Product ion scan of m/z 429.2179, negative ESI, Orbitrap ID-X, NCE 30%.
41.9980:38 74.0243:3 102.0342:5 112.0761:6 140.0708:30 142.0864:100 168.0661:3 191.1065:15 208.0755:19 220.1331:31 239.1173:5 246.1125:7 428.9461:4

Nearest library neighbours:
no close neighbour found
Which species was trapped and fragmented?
[M-H]-
Enter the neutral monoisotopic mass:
430.2256
Provide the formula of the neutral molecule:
C27H30N2O3
Assigned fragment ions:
246.1125 C14H16NO3-; 220.1331 C13H18NO2-; 208.0755 C14H10NO-; 191.1065 C12H15O2-; 142.0864 C7H12NO2-; 140.0708 C7H10NO2-; 112.0761 C6H10NO-; 41.9980 CNO-
Are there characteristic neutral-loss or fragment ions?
41.9980 = cyanate
Structure, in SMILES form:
O=C(NCC(O)(c1ccccc1)C1CCOCC1)NC(c1ccccc1)c1ccccc1
